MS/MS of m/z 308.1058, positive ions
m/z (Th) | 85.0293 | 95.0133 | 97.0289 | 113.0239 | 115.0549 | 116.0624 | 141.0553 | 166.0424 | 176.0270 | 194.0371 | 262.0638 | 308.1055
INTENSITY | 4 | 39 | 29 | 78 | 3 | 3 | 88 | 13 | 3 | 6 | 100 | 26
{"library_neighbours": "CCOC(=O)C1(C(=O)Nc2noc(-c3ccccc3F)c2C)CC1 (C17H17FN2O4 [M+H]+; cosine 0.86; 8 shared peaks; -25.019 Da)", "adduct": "[M+H]+", "candidate_formulas": "C15H10FN7 (+1.1 ppm), C8H20Cl2FN5O2 (+2.3 ppm), C16H18ClNO3 (+3.3 ppm); 48 CHNOPSFCl formulas within 10 ppm", "formula": "C16H18ClNO3", "fragments": "262.0638 C14H13ClNO2+; 141.0553 C7H9O3+; 113.0239 C5H5O3+; 97.0289 C5H5O2+; 95.0133 C5H3O2+", "smiles": "CCOC(=O)C1(C(=O)N2CCc3c(Cl)cccc3C2)CC1", "instrument": "Bruker timsTOF Pro 2", "collision_energy": "stepped 20/40/60 eV"}
